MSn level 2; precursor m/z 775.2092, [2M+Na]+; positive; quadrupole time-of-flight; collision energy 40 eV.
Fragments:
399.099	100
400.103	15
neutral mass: 376.1093
formula: C18H20N2O5S
precursor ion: C36H40N4NaO10S2+
